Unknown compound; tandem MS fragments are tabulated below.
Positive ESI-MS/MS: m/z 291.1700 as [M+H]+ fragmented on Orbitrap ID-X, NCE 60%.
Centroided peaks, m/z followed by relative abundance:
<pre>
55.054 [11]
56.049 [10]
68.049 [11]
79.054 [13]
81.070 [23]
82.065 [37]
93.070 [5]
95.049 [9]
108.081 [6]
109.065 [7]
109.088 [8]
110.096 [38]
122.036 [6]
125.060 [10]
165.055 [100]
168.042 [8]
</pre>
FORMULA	C16H22N2O3
SMILES	COc1ccc(OC)c(C(=O)NC2CN3CCC2CC3)c1
